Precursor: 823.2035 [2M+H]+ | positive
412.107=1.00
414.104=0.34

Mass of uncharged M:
411.0986
Neutral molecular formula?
C21H18ClN3O4
Main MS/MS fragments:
412.107 C21H19ClN3O4+
Which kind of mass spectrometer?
Bruker timsTOF Pro 2
Which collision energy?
20 eV
Collision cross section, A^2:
284.8
